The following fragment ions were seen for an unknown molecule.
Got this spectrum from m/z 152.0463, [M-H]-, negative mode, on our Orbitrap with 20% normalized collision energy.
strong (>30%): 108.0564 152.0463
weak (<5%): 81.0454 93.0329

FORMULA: C6H7N3O2
GROUPS: carboxylic acid
SMILES: CNc1cnc(C(=O)O)cn1
